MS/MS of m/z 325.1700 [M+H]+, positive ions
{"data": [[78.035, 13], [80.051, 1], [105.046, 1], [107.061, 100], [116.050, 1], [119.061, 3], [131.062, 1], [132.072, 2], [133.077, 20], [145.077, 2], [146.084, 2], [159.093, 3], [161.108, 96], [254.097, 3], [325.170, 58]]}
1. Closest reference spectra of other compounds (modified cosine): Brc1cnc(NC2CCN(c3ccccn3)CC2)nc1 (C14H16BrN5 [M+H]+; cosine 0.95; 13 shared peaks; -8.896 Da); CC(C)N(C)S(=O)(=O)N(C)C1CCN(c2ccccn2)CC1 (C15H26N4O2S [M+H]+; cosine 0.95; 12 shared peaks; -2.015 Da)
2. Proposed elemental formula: C15H24N4O2S
3. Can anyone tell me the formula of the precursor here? C15H25N4O2S+
4. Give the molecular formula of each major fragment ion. 254.097 C11H16N3O2S+, 161.108 C10H13N2+, 159.093 C10H11N2+, 133.077 C8H9N2+, 119.061 C7H7N2+, 107.061 C6H7N2+, 78.035 C5H4N+
5. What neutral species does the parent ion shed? C4H9N (pyrrolidine) to 254.097
6. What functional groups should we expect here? sulfonamide; pyridine; piperidine; pyrrolidine
7. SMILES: CN(C1CCN(c2ccccn2)CC1)S(=O)(=O)N1CCCC1
8. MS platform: Bruker timsTOF Pro 2
9. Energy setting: 20/40/60 eV combined
10. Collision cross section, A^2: 170.4
